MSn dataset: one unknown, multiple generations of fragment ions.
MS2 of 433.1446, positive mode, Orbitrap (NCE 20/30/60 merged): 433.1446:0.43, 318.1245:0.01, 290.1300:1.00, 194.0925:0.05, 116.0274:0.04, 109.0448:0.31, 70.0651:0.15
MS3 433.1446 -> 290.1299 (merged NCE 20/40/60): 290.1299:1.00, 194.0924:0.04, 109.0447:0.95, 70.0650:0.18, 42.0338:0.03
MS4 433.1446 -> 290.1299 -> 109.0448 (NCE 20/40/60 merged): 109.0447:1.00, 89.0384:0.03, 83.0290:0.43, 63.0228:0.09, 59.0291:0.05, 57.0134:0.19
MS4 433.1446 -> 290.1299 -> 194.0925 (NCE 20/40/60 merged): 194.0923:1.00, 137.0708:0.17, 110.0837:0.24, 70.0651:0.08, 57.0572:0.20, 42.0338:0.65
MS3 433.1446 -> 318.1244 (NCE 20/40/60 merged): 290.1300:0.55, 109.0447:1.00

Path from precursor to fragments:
C19H22FN6O3S+ -(C4H5N3OS)-> C15H17FN3O2+ -(C8H11N3O2)-> C7H6F+
C19H22FN6O3S+ -(C4H5N3OS)-> C15H17FN3O2+ -(C6H5F)-> C9H12N3O2+
C19H22FN6O3S+ -(C3H5N3S)-> C16H17FN3O3+
- Identify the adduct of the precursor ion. [M+H]+
- Molecular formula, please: C19H21FN6O3S
- Structure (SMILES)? Cc1nnc(NC(=O)CN2CCC3(CC2)NC(=O)N(Cc2ccc(F)cc2)C3=O)s1
